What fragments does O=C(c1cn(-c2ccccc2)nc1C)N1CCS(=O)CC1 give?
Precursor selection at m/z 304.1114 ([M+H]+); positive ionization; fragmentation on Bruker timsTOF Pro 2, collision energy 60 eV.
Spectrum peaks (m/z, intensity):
m/z  Abund  ion
185.0715  100  C11H9N2O+
116.0503  86
130.0664  78
77.0390  75  C6H5+
144.0459  65
104.0502  56
157.0766  56  C10H9N2+
117.0568  52
89.0393  37
158.0844  36  C10H10N2+
143.0606  29  C9H7N2+
171.0928  29
156.0679  22  C10H8N2+
158.0607  21
128.0634  20
118.0667  19
